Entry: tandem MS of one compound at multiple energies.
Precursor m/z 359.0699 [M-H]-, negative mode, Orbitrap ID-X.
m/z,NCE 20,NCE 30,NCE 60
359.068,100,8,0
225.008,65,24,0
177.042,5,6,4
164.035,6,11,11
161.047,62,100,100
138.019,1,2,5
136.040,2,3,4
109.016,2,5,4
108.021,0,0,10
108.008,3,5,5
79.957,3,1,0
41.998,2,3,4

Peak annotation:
225.008 C9H7NO4S-
Which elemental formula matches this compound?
C17H16N2O5S
Common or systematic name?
6-(2,3-dihydro-4H-1,4-benzoxazin-4-ylsulfonyl)-2-methyl-2H-1,4-benzoxazin-3(4H)-one
Please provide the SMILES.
CC1Oc2ccc(S(=O)(=O)N3CCOc4ccccc43)cc2NC1=O
